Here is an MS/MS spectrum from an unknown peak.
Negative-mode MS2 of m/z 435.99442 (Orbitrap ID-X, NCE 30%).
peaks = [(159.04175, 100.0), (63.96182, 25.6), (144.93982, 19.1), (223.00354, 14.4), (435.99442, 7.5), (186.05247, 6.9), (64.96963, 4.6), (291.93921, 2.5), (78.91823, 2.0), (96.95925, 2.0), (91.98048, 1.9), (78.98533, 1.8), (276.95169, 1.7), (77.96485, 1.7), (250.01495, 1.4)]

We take [M-H]-, so the intact neutral weighs 435.99442 + 1.0073 = 437.0017 Da.
Allowing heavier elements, C15H15BrF3N3O2S fits at -0.8 ppm (RDBE 8).
Annotated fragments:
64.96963 HO2S-, loss of C15H13BrF3N3
63.96182 O2S-, loss of C15H14BrF3N3
The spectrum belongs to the C15H15BrF3N3O2S compound O=S(=O)(Cc1ccc(C(F)(F)F)cc1)N1CC(Cn2cc(Br)cn2)C1.
